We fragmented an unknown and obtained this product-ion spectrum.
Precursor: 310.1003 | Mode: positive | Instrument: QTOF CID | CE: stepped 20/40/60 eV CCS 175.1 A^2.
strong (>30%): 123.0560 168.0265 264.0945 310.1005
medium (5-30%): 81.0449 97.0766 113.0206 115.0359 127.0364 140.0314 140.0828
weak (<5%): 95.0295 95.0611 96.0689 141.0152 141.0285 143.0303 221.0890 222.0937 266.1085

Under [M+H]+, neutral M equals 310.1003 - 1.0073 = 309.0930 Da.
Mass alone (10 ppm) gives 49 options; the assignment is C14H13F2N3O3, error +1.7 ppm, RDBE 9.
Product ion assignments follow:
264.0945 C13H12F2N3O+, loss of formic acid (or H2O + CO) (CH2O2)
168.0265 C8H4F2NO+, loss of C6H10N2O2
140.0314 C7H4F2N+, loss of C7H10N2O3
127.0364 C7H5F2+, loss of C7H9N3O3
115.0359 C6H5F2+, loss of C8H9N3O3
113.0206 C6H3F2+, loss of C8H11N3O3
97.0766 C5H9N2+, loss of C9H5F2NO3
The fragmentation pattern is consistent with Cc1cc(C(=O)NC(C(=O)O)c2ccc(F)c(F)c2)n(C)n1, formula C14H13F2N3O3.
